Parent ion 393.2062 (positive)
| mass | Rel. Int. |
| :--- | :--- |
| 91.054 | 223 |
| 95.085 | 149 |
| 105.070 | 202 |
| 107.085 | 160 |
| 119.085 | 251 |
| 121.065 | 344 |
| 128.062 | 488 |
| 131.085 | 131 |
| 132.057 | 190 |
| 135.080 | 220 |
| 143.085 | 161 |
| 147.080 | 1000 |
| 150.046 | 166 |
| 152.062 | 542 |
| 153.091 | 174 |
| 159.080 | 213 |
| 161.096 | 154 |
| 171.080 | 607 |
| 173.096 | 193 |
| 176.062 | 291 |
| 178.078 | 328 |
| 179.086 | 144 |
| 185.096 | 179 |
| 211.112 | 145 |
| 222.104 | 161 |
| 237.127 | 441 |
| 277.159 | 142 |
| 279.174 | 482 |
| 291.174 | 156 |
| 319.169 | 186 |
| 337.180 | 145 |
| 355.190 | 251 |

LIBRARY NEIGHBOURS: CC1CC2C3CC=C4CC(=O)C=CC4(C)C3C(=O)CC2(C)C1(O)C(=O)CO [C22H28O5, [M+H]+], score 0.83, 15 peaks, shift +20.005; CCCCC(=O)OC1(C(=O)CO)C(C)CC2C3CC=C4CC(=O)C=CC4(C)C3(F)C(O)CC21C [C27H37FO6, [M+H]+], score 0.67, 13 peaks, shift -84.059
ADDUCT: [M+H]+
CANDIDATE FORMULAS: C16H30FN4O4P (+0.1 ppm), C17H30ClFN4O3 (-0.3 ppm), C25H28O4 (+0.4 ppm), C22H29FO5 (-2.5 ppm); 42 CHNOPSFCl formulas within 5 ppm
FORMULA: C22H29FO5
PRECURSOR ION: C22H30FO5+
CLASS: Steroids and steroid derivatives / Hydroxysteroids
SMILES: CC1CC2C3CCC4=CC(=O)C=CC4(C)C3(F)C(O)CC2(C)C1(O)C(=O)CO
INSTRUMENT: Orbitrap ID-X, MSn scans merged into one pseudo-MS2
COLLISION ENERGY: merged NCE 15/20/30/40/60
